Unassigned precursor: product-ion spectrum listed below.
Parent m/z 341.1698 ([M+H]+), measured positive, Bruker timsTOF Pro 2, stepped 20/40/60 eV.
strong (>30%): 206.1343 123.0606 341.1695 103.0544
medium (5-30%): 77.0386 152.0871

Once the [M+H]+ adduct is accounted for, M = 341.1698 - 1.0073 = 340.1625 Da.
Accurate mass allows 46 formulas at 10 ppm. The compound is C17H25FN2O2S (+1.3 ppm, 6 rings plus double bonds).
The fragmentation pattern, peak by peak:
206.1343 C13H17FN+, loss of C4H9NO2S
152.0871 C9H11FN+, loss of C8H15NO2S
123.0606 C8H8F+, loss of C9H18N2O2S
103.0544 C8H7+, loss of C9H19FN2O2S
77.0386 C6H5+, loss of C11H21FN2O2S; phenyl
These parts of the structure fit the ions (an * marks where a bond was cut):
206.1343 *C1CCN(CCc2ccccc2F)CC1
123.0606 *CCc1ccccc1F
103.0544 *CCc1ccccc1*
77.0386 *c1ccccc1*
Final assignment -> 4-{1-[2-(2-fluorophenyl)ethyl]piperidin-4-yl}-1lambda6-thiomorpholine-1,1-dione, C17H25FN2O2S, O=S1(=O)CCN(C2CCN(CCc3ccccc3F)CC2)CC1
